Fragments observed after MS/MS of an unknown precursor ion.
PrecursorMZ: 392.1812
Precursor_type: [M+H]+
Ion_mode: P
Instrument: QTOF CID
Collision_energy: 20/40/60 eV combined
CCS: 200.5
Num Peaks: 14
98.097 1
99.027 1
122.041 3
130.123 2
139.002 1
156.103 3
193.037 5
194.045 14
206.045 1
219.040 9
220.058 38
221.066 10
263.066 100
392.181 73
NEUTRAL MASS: 391.1730
PRECURSOR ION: C20H27FN3O2S+
FRAGMENTS: 263.066 C13H12FN2OS+, 220.058 C12H11FNS+, 194.045 C10H9FNS+
FORMULA: C20H26FN3O2S
RDBE: 9
GROUPS: methoxy; urea; benzene ring; piperidine; thiazole; aryl fluoride
NAME: N-{1-[2-(4-fluorophenyl)-4-methyl-1,3-thiazol-5-yl]ethyl}-4-(methoxymethyl)piperidine-1-carboxamide
SMILES: COCC1CCN(C(=O)NC(C)c2sc(-c3ccc(F)cc3)nc2C)CC1
